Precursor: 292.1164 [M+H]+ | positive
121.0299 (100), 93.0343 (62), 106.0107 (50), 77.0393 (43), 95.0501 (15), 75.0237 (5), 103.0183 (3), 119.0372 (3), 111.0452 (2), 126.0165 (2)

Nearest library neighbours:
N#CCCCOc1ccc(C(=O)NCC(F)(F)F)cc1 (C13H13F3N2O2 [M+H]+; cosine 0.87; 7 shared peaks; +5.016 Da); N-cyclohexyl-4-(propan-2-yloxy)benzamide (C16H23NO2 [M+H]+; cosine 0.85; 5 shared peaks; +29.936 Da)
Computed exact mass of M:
291.1082
Which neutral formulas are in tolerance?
C10H18ClN5O3 (-2.4 ppm), C13H16F3NO3 (+3.1 ppm), C19H17NS (+3.3 ppm), C16H13N5O (-9.9 ppm), C11H16ClF2N5 (+9.9 ppm); 32 CHNOPSFCl formulas within 10 ppm
Suggest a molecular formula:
C13H16F3NO3
Assigned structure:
CCC(O)COc1ccc(C(=O)NCC(F)(F)F)cc1
MS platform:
Bruker timsTOF Pro 2
Which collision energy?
60 eV
Collision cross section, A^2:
167.8
